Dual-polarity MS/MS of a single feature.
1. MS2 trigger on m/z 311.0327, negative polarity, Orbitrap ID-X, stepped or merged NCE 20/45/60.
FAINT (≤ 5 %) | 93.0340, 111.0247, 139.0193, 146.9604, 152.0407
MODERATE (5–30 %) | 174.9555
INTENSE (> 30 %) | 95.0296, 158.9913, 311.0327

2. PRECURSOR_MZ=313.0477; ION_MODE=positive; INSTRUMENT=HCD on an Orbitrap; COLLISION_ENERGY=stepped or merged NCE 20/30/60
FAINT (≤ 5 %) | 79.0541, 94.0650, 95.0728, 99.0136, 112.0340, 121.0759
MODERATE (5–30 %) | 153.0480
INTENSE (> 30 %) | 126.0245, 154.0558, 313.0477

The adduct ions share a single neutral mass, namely 312.0400 from 311.0327 as [M-H]-; 312.0404 from 313.0477 as [M+H]+.
Molecular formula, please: C13H13FN2O2S2. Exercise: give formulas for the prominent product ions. from the [M+H]+ precursor, 154.0558 C7H10N2S+; 153.0480 C7H9N2S+; 126.0245 C5H6N2S+. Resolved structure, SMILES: O=S(=O)(Nc1nc2c(s1)CCCC2)c1ccc(F)cc1.
